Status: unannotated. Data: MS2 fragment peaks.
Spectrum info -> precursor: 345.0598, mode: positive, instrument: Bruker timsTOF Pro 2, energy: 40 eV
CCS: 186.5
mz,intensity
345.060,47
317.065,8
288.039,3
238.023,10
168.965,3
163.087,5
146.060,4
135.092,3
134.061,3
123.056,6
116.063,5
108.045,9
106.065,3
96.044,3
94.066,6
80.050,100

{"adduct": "[M+H]+", "neutral_mass": "344.0524", "precursor_ion": "C17H18BrN2O+", "fragments": "317.065 C16H18BrN2+, 238.023 C11H13BrN+, 163.087 C9H11N2O+, 123.056 C6H7N2O+, 116.063 C9H8+, 108.045 C6H6NO+, 94.066 C6H8N+, 80.050 C5H6N+", "neutral_losses": "CO (carbon monoxide) to 317.065", "formula": "C17H17BrN2O", "rdbe": "10", "smiles": "c1(Br)ccc(C2CCN(C(=O)c3ccncc3)CC2)cc1"}
